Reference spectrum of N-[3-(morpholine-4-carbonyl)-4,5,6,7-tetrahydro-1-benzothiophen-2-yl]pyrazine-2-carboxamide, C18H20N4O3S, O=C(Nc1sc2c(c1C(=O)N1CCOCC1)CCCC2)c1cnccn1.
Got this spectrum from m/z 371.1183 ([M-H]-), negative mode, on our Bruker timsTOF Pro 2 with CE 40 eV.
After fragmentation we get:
| m/z | rel. int. | ion |
|---|---|---|
| 371.119 | 100 | C18H19N4O3S- |
| 343.087 | 5 | C16H15N4O3S- |
| 284.049 | 3 | C14H10N3O2S- |
| 258.070 | 25 | C13H12N3OS- |
| 256.018 | 8 | C12H6N3O2S- |
| 229.098 | 7 |  |
| 224.083 | 6 |  |
| 178.032 | 16 | C9H8NOS- |
| 177.026 | 6 |  |
| 176.015 | 4 |  |
| 151.046 | 3 | C8H9NS- |
| 146.026 | 3 |  |
| 130.049 | 4 |  |
| 86.061 | 7 | C4H8NO- |
| 79.030 | 8 | C4H3N2- |
Collision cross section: 188.2
